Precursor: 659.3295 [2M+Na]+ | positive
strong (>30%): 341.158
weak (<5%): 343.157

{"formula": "C16H22N4O3", "precursor_ion": "C32H44N8NaO6+", "fragments": "341.158 C16H22N4NaO3+", "instrument": "Bruker timsTOF Pro 2", "collision_energy": "20 eV", "ccs": "239.8"}
